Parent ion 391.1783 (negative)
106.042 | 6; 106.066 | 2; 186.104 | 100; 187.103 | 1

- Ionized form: [M-H]-
- Theoretical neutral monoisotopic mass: 392.1848
- Which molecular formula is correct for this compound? C22H24N4O3
- Precursor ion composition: C22H23N4O3-
- Product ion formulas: 186.104 C11H12N3-; 106.042 C5H4N3-
- Can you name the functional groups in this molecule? amide, methoxy, benzene ring, pyrazole
- Can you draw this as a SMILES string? COc1ccccc1CCNC(=O)C(=O)Nc1cc(C)nn1-c1ccc(C)cc1
- Compound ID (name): N'-[2-(2-methoxyphenyl)ethyl]-N-[3-methyl-1-(4-methylphenyl)-1H-pyrazol-5-yl]ethanediamide
- Instrument: Bruker timsTOF Pro 2
- Which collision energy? 40 eV
- CCS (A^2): 196.9
